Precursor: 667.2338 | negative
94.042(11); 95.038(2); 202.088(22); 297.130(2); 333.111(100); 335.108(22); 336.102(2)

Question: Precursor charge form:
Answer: [2M-H]-
Question: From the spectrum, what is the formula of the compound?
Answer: C16H19ClN4O2
Question: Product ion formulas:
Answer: 202.088 C12H12NO2-; 94.042 C4H4N3-
Question: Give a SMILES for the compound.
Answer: CC(NC(=O)C1(c2ccccc2Cl)CCOCC1)c1nc[nH]n1
Question: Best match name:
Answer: 4-(2-chlorophenyl)-N-[1-(1H-1,2,4-triazol-3-yl)ethyl]oxane-4-carboxamide
Question: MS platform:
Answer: Bruker timsTOF Pro 2
Question: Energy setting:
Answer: 20/40/60 eV combined
Question: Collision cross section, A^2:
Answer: 238.5
